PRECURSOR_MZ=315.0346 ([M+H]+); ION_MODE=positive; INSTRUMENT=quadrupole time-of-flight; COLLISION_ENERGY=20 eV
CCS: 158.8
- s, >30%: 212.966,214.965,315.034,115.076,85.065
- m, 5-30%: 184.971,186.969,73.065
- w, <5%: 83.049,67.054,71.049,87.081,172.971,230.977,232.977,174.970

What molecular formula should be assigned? C12H15BrN2O3. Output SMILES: O=C(COCC1CCCO1)Nc1ccc(Br)cn1. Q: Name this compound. N-(5-bromopyridin-2-yl)-2-[(oxolan-2-yl)methoxy]acetamide.
